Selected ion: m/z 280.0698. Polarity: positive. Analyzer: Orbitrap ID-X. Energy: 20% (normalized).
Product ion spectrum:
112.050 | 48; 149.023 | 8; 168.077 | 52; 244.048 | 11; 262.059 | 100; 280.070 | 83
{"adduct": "[M+H]+", "candidate_formulas": "C8H14N3O6P (+1.8 ppm), C13H8F3N3O (+2.1 ppm), C9H10N7O2P (-3.0 ppm), C11H13N5S2 (+4.6 ppm); 18 CHNOPSFCl formulas within 5 ppm", "formula": "C8H14N3O6P", "fragments": "262.059 C8H13N3O5P+, 244.048 C8H11N3O4P+, 168.077 C7H10N3O2+, 112.050 C4H6N3O+", "rdbe": "4", "class": "Pyrimidines and pyrimidine derivatives", "smiles": "Nc1ccn(CC(CO)OCP(=O)(O)O)c(=O)n1", "name": "Cidofovir"}
